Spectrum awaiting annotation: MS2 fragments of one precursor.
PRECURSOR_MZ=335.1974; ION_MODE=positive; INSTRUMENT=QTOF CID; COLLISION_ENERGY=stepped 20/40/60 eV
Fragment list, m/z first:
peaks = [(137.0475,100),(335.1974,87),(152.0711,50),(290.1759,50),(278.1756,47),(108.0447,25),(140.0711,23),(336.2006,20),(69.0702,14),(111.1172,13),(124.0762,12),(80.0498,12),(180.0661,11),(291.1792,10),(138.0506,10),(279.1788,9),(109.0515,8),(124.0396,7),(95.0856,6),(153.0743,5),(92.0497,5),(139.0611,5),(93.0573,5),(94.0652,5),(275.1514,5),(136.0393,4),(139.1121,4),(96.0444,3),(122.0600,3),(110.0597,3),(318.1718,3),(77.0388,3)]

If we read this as [M+H]+, the neutral should be 335.1974 - 1.0073 = 334.1901 Da.
Candidate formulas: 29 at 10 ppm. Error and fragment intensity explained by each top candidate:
C11H26N8O2S +0.5 ppm, 87%
C18H26N2O4 +2.6 ppm, 85%
C12H27N6O3P +5.7 ppm, 74%
C11H23FN8O3 +7.2 ppm, 73%
C13H24F2N6O2 -8.2 ppm, 62%
Fragment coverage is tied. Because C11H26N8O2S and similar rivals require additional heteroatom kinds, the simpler C18H26N2O4 is chosen (+2.6 ppm; RDBE 7).
Main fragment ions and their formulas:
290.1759 C17H24NO3+, loss of formamide (or NH3 + CO) (CH3NO)
278.1756 C16H24NO3+, loss of C2H3NO
152.0711 C8H10NO2+, loss of C10H17NO2
137.0475 C7H7NO2+, loss of C11H20NO2
108.0447 C6H6NO+, loss of C12H21NO3
Fragments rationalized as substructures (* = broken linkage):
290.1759 *COc1cc(NC(=O)CC2CCCC(C)C2)ccc1OC
278.1756 *Oc1cc(NC(=O)CC2CCCC(C)C2)ccc1OC
152.0711 *COc1cc(N*)ccc1OC
137.0475 *Nc1ccc(OC)c(O*)c1
Thus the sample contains 2-{2-methoxy-5-[2-(3-methylcyclohexyl)acetamido]phenoxy}acetamide (C18H26N2O4), drawn as C1C(C)CCCC1CC(=O)Nc1ccc(OC)c(OCC(N)=O)c1.
